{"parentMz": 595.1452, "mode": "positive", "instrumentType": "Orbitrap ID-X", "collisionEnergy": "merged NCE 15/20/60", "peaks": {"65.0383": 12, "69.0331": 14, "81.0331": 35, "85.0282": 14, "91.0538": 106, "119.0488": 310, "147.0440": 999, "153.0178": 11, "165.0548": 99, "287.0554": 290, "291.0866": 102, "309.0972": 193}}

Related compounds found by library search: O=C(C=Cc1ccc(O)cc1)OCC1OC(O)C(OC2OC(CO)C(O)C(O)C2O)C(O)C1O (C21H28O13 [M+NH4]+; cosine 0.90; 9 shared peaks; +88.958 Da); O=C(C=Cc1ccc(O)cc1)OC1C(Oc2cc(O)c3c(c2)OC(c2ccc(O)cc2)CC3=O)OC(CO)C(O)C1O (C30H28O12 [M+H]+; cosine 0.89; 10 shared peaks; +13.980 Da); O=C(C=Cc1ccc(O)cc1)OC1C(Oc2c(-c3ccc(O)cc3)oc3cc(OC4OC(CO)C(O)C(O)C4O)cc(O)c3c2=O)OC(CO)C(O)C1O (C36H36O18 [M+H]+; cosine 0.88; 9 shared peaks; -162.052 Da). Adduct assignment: [M+H]+. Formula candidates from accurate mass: C40H19FN2O3 (-0.1 ppm), C34H27ClN2O4S (-0.1 ppm), C30H26O13 (+1.0 ppm), C32H26ClF3N2O2S (+4.0 ppm); 477 CHNOPSFCl formulas within 5 ppm. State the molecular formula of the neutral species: C30H26O13. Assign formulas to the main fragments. 287.0554 C15H11O6+; 147.0440 C9H7O2+; 119.0488 C8H7O+. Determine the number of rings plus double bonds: 18. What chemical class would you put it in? Flavonoids / Flavonoid glycosides. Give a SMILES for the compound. O=C(C=Cc1ccc(O)cc1)OCC1OC(Oc2c(-c3ccc(O)cc3)oc3cc(O)cc(O)c3c2=O)C(O)C(O)C1O. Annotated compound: Tiliroside. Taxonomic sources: Quercus ilex, Phlomoides spectabilis and 44 more.
